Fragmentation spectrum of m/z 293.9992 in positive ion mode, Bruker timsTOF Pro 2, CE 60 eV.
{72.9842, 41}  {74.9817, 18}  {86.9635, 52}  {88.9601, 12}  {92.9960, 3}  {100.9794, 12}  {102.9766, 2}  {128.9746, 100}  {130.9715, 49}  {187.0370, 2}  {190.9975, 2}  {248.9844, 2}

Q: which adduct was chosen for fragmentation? [M+H-CH3OH]+. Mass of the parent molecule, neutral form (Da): 325.0176. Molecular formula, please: C14H12ClNO4S. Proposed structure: COC(=O)c1c(NC(=O)c2ccoc2Cl)sc2c1CCC2.
